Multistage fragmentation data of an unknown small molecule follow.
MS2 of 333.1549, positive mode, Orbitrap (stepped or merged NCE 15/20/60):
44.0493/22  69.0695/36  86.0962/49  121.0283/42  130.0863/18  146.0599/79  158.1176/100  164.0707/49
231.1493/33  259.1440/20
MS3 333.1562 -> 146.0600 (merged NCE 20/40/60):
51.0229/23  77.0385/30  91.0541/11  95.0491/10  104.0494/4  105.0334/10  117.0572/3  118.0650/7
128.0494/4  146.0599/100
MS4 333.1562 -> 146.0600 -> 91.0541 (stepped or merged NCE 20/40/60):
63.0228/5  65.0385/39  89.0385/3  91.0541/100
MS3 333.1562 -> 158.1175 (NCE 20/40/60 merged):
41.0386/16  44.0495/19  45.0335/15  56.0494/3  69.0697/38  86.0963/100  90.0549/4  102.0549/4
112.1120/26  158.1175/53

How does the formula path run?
C16H21N4O4+ -(C8H5N3O2)-> C8H16NO2+
- What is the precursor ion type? [M+H]+
- MolecularFormula: C16H20N4O4
- Best-matching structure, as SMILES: C(=O)(O)C(NC(=O)C(C)n1nnc2ccccc2c1=O)C(C)CC
- Which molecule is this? EiM07-17605
